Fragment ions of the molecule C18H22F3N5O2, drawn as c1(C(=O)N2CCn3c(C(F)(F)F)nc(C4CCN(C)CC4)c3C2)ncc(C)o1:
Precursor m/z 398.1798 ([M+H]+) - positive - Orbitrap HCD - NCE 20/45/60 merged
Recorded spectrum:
m/z (Th) & Relative (%) \\
42.0339 & 13 \\
44.0495 & 5 \\
55.0542 & 2 \\
70.0650 & 100 \\
96.0807 & 7 \\
98.0963 & 9 \\
109.0396 & 2 \\
128.0341 & 8 \\
153.0658 & 16 \\
187.0479 & 3 \\
203.0790 & 4 \\
215.0792 & 14 \\
246.1214 & 2 \\
315.1428 & 3 \\
396.1641 & 9 \\
398.1794 & 80 \\
